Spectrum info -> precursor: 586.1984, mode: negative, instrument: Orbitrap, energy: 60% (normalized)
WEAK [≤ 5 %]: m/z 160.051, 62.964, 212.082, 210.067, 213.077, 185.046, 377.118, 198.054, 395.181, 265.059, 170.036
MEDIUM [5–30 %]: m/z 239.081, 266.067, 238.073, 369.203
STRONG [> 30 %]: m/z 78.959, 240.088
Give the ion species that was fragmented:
[M-H]-
Mass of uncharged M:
587.2057
What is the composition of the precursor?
C26H30FN7O6P-
Which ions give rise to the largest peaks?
160.051 C8H6N3O-; 78.959 O3P-; 62.964 O2P-
Annotate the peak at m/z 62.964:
O2P-
Neutral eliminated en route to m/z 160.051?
C18H24FN4O5P
Any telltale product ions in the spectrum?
78.959 = metaphosphate
Molecular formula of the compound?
C26H31FN7O6P
Determine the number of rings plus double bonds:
15
Name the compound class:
Organoheterocyclic compounds > Diazanaphthalenes > Benzodiazines
Functional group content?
amide, tertiary amine, aniline nitrogen, phosphate, benzene ring, pyrazole, pyrimidine
Please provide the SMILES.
CCN(CCCOc1ccc2c(Nc3cc(CC(=O)Nc4cccc(F)c4)[nH]n3)ncnc2c1)CCOP(=O)(O)O
State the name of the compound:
Barasertib
